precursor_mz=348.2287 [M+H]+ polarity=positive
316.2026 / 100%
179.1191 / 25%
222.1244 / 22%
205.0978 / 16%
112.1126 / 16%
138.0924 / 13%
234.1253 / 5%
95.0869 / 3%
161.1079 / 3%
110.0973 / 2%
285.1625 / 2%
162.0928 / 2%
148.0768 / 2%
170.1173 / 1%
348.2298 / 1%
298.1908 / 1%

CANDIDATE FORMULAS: C19H29N3O3 (+1.5 ppm), C9H27F2N9O3 (+2.7 ppm), C17H34NO4P (-3.2 ppm), C13H30N7O2P (+4.5 ppm), C17H28F3N3O (+8.6 ppm); 19 CHNOPSFCl formulas within 10 ppm
FORMULA: C19H29N3O3
GROUPS: amide, methoxy, urea, benzene ring
SMILES: CNC(=O)c1cccc(CCNC(=O)N2CCCC(C)(OC)CC2)c1
INSTRUMENT: Bruker timsTOF Pro 2
COLLISION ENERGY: 20 eV
CCS: 270.6
